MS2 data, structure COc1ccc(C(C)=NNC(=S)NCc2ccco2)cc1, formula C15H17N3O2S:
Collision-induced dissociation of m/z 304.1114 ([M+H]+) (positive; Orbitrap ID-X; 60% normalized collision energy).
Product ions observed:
strong (>30%): 81.033 [C5H5O+]
medium (5-30%): 53.038 [C4H5+] 134.060 [C8H8NO+]
weak (<5%): 95.049 [C6H7O+] 105.057 [C7H7N+] 132.080 [C9H10N+] 148.075 [C9H10NO+] 149.083 [C9H11NO+]
